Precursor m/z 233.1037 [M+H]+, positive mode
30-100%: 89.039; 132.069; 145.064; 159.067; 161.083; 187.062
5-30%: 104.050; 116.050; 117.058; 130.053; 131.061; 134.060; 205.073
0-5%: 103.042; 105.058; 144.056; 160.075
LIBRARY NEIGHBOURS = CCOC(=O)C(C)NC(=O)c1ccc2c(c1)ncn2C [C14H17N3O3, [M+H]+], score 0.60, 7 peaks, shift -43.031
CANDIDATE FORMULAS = C11H12N4O2 (+1.7 ppm), C8H13FN4O3 (-3.2 ppm), C11H20OS2 (+3.7 ppm); 5 CHNOPSFCl formulas within 5 ppm
FORMULA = C11H12N4O2
FRAGMENTS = 187.062 C9H7N4O+, 161.083 C8H9N4+, 159.067 C8H7N4+
SMILES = c12ccccc1cnnc2NNC(=O)OCC
NAME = todralazine
INSTRUMENT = Orbitrap ID-X
COLLISION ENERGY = NCE 45
